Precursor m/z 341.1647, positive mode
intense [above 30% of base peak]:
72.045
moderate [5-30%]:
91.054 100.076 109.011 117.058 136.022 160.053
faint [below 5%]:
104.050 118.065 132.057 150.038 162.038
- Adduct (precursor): [M+H]+
- So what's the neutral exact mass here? 340.1569
- Proposed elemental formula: C15H24N4O3S
- Identify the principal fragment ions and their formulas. 162.038 C9H8NS+, 150.038 C8H8NS+, 136.022 C7H6NS+, 118.065 C8H8N+, 117.058 C8H7N+, 104.050 C7H6N+, 100.076 C5H10NO+, 72.045 C3H6NO+
- Structure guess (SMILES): CCN(CC)C(=O)N1CCN(c2ccccc2S(N)(=O)=O)CC1
- Which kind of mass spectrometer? Bruker timsTOF Pro 2
- CE: 60 eV
- Collision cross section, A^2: 175.1
